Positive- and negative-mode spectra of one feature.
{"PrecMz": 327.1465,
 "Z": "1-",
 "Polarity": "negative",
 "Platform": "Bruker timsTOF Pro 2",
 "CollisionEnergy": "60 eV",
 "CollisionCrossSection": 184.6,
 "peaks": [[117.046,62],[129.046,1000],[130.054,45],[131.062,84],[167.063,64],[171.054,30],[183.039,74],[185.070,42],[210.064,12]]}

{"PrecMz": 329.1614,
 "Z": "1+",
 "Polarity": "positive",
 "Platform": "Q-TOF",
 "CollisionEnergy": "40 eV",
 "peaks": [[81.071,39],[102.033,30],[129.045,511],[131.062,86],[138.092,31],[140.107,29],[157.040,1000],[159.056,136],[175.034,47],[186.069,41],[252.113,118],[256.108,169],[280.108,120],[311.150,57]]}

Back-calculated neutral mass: 328.1538 from 327.1465 as [M-H]-; 328.1541 from 329.1614 as [M+H]+.
Elemental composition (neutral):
C17H20N4O3
Main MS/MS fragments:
from the [M+H]+ precursor, 280.108 C16H14N3O2+, 256.108 C14H14N3O2+, 159.056 C9H7N2O+, 157.040 C9H5N2O+, 129.045 C8H5N2+
Elucidated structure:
CNC(=O)CC1(O)CCCN(C(=O)c2ccnc3ccncc23)C1
